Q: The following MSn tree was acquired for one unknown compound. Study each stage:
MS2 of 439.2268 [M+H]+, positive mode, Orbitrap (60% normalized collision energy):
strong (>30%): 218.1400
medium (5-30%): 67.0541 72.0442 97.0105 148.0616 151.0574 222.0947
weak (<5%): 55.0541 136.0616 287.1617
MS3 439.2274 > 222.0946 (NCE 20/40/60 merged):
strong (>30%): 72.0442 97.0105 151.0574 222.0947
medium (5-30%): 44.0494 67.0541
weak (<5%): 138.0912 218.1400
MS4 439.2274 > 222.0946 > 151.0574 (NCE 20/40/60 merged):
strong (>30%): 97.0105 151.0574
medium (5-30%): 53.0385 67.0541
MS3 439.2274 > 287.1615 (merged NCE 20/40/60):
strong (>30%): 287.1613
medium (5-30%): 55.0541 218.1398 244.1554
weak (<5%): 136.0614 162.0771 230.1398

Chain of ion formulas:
C23H31N6OS+ -(C11H15N5)-> C12H16NOS+ -(C3H5NO)-> C9H11S+
C23H31N6OS+ -(C9H12S)-> C14H19N6O+
Which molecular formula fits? C23H30N6OS. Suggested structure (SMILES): N1(c2ncnc3c2cnn3CCNC(=O)C2(c3cccs3)CCCC2)CCCCCC1.
